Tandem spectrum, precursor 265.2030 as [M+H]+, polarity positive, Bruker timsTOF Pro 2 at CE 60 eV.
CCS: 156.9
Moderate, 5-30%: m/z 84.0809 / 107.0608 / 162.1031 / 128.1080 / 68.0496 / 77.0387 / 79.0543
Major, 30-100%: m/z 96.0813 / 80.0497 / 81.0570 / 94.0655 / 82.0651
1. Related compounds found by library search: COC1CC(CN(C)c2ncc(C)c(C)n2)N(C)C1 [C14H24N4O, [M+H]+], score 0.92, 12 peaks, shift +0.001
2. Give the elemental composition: C14H24N4O
3. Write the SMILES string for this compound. c1(C)cc(C)nc(N(C)CC2CC(OC)CN2C)n1
4. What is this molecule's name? N-{[(2S,4S)-4-methoxy-1-methylpyrrolidin-2-yl]methyl}-N,4,6-trimethylpyrimidin-2-amine
